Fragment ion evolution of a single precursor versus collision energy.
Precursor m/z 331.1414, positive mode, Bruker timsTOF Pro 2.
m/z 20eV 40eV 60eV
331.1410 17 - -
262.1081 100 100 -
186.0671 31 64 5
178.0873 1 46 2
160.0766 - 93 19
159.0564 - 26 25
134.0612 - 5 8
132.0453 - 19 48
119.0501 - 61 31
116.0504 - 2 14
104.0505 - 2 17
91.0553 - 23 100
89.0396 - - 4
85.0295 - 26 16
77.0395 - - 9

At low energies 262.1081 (C14H16NO4+) dominates the spectrum; 91.0553 (C7H7+) does so at high energies.
1. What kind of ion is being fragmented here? [M+H]+
2. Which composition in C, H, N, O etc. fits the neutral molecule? C16H18N4O4
3. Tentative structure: O=C(O)CC1CN(C(=O)c2ccccc2Cn2cncn2)CCO1
